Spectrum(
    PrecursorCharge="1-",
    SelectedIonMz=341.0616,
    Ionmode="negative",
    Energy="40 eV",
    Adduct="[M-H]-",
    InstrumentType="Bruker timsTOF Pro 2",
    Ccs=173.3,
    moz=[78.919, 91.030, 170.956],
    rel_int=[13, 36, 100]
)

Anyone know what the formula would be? C13H19BrN4O2. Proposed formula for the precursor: C13H18BrN4O2-. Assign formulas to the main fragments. 170.956 C5H4BrN2-; 91.030 C5H3N2-; 78.919 Br-. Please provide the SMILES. CC(CN1CCOCC1)NC(=O)Nc1ccncc1Br. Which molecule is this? 1-(3-bromopyridin-4-yl)-3-[1-(morpholin-4-yl)propan-2-yl]urea.
